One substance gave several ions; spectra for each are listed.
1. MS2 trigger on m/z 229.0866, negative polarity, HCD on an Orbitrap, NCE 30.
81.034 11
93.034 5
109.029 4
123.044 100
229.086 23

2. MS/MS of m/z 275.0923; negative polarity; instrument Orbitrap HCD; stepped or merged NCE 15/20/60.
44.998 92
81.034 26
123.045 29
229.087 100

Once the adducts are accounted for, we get 230.0939 from 229.0866 as [M-H]-, 230.0941 from 275.0923 as [M+HCOO]-.
Formula: C14H14O3
Fragments: from the [M+HCOO]- precursor, 229.087 C14H13O3-; 123.045 C7H7O2-; 81.034 C5H5O-
Class: Phenylpropanoids and polyketides / Stilbenes
Np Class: Shikimates and Phenylpropanoids / Stilbenoids
Name: Dihydroresveratrol
Smiles: Oc1ccc(CCc2cc(O)cc(O)c2)cc1
Reported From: Hydrangea serrata, Hydrangea macrophylla
